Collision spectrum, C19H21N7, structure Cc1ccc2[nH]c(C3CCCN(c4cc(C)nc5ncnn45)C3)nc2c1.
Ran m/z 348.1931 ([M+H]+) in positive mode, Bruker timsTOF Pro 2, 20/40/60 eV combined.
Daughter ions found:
92.049:0.032|118.065:0.045|145.077:0.053|150.078:0.033|157.079:0.043|159.094:0.048|169.078:0.062|172.102:0.054|173.108:0.095|183.092:0.201|184.098:0.218|185.109:0.037|197.106:0.042|197.121:0.032|199.123:1.000|202.110:0.057|348.195:0.821
CCS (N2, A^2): 184.8
